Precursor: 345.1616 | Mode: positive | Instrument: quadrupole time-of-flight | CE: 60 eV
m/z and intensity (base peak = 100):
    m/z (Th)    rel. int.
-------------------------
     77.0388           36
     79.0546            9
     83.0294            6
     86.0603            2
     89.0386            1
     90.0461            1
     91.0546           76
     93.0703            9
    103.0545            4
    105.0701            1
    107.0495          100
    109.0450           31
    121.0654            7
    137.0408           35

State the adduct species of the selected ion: [M+H]+. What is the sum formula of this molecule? C19H21FN2O3. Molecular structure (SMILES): CCNC(=O)COc1cccc(CNC(=O)c2cc(C)ccc2F)c1. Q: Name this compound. N-({3-[(ethylcarbamoyl)methoxy]phenyl}methyl)-2-fluoro-5-methylbenzamide.
